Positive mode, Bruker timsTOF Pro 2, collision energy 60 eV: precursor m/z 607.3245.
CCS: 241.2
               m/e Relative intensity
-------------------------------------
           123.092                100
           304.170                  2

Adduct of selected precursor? [2M+H]+. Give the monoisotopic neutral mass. 303.1583. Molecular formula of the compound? C16H21N3O3. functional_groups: ester; pyrazole. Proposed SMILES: Cc1n[nH]c(C)c1CCOC(=O)c1noc2c1CCCCC2.
